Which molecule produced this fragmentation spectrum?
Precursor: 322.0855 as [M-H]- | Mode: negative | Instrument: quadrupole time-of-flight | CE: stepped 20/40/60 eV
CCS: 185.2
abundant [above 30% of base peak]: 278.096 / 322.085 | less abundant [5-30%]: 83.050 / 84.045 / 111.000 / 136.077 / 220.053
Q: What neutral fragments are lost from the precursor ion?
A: CO2 (carbon dioxide) to 278.096
Q: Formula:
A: C16H18ClNO4
Q: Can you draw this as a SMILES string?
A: C1C(C(=O)O)C1C(=O)NC1(c2ccc(Cl)cc2)CCOCC1
Q: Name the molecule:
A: 2-{[4-(4-chlorophenyl)oxan-4-yl]carbamoyl}cyclopropane-1-carboxylic acid
